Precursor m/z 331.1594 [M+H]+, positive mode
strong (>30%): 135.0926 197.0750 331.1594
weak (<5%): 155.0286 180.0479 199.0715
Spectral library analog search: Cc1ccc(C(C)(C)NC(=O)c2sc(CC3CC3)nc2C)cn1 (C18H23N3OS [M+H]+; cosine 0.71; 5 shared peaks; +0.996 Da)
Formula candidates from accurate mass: C9H24ClFN8S (+1.2 ppm), C17H22N4OS (+2.1 ppm), C12H17F3N8 (-2.1 ppm); 45 CHNOPSFCl formulas within 10 ppm
Which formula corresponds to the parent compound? C17H22N4OS
Assigned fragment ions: 197.0750 C9H13N2OS+; 135.0926 C8H11N2+
Which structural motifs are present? amide, pyrazole, thiazole
State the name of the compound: 2-(cyclopropylmethyl)-4-methyl-N-(2-methyl-4,5,6,7-tetrahydro-2H-indazol-4-yl)-1,3-thiazole-5-carboxamide
Top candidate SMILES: Cc1nc(CC2CC2)sc1C(=O)NC1CCCc2nn(C)cc21
MS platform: Bruker timsTOF Pro 2
Which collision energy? 20 eV
CCS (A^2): 190.1
